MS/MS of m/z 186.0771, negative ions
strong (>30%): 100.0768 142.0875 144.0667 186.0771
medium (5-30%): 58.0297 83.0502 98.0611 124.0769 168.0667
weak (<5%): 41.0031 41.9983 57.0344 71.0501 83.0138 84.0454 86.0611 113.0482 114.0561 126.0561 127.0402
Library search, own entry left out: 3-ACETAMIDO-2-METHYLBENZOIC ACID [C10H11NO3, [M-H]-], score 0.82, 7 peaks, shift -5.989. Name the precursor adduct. [M-H]-. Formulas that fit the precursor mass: C8H13NO4 (-0.4 ppm). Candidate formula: C8H13NO4. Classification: Medium-chain keto acids and derivatives. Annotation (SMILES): CC(=O)NC(C)C(=O)CCC(=O)O. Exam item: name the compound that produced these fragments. Alaremycin 2. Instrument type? Orbitrap ID-X. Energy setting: NCE 20%.
